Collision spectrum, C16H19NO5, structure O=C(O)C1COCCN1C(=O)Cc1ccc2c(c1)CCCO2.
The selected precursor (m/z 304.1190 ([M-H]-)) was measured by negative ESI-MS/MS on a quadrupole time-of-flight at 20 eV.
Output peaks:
peakList = {130.0511: 100, 147.0815: 8, 173.0605: 8, 191.0712: 27, 260.1288: 4, 304.1207: 9}
Collision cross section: 176.6
